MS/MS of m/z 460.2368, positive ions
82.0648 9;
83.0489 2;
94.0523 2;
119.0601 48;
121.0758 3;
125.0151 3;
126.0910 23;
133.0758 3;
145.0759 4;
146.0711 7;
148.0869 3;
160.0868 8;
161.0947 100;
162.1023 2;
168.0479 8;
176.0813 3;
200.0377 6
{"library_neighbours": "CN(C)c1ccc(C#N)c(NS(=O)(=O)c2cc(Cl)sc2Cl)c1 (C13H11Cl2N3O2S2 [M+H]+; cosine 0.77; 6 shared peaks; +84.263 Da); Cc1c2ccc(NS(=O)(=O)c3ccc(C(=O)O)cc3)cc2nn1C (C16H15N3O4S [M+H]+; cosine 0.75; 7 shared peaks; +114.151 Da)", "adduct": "[M+H]+", "candidate_formulas": "C22H37NO7S (+1.0 ppm), C23H33N5O3S (-1.9 ppm), C14H32F2N9O4P (+2.7 ppm); 63 CHNOPSFCl formulas within 5 ppm", "formula": "C23H33N5O3S", "precursor_ion": "C23H34N5O3S+", "fragments": "200.0377 C8H10NO3S+, 161.0947 C9H11N3+, 160.0868 C9H10N3+, 146.0711 C8H8N3+, 145.0759 C9H9N2+, 126.0910 C7H12NO+, 119.0601 C7H7N2+, 82.0648 C5H8N+", "groups": "amide, sulfonamide, pyridine, piperidine, piperazine", "smiles": "C(=O)(c1c(S(=O)(=O)N2CCN(c3ccccn3)CC2)c(C)n(C)c1C)N1CCC(C)CC1", "name": "1-(PYRIDIN-2-YL)-4-{[1,2,5-TRIMETHYL-4-(4-METHYLPIPERIDINE-1-CARBONYL)-1H-PYRROL-3-YL]SULFONYL}PIPERAZINE", "instrument": "Orbitrap ID-X", "collision_energy": "NCE 60"}
